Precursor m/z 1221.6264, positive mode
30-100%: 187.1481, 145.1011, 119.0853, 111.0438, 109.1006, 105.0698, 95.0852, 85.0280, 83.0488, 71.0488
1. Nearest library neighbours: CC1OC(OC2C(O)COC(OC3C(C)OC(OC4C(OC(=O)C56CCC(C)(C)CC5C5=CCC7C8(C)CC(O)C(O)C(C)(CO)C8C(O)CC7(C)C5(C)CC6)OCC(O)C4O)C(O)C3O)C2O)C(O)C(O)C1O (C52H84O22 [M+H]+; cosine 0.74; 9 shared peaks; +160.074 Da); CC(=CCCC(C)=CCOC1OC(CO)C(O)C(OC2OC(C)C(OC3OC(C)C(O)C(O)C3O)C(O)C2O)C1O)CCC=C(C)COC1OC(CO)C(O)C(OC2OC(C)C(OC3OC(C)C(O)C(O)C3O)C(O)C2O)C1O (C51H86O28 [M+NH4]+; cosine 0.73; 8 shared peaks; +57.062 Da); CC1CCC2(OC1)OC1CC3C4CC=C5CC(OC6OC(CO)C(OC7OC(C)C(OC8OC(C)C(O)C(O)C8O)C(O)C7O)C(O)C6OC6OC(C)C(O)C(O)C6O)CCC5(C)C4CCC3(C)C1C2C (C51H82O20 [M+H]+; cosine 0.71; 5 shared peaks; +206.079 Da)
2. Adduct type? [M+H]+
3. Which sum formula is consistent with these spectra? C59H96O26
4. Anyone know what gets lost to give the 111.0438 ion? C53H90O24
5. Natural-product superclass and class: Terpenoids; Triterpenoids; Oleanane triterpenoids
6. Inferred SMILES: CC1OC(OC2C(O)COC(OC3C(C)OC(OC4C(OC(=O)C56CCC(C)(C)CC5C5=CCC7C8(C)CC(O)C(OC9OC(C)C(O)C(O)C9O)C(C)(CO)C8CCC7(C)C5(C)CC6O)OC(C)C(O)C4O)C(O)C3O)C2O)C(O)C(O)C1O
7. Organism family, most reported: Asteraceae
8. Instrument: Orbitrap ID-X
9. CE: NCE 60
